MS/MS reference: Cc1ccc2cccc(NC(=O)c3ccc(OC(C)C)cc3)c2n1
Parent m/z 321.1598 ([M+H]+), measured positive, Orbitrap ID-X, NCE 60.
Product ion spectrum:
```text
mz:65.038 relInt:3 ion:C5H5+
mz:111.044 relInt:6
mz:121.028 relInt:100 ion:C7H5O2+
```
